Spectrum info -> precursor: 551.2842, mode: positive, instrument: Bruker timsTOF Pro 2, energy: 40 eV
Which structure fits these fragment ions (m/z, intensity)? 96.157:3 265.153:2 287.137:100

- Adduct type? [2M+Na]+
- Neutral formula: C14H20N2O3
- Top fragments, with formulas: 287.137 C14H20N2NaO3+
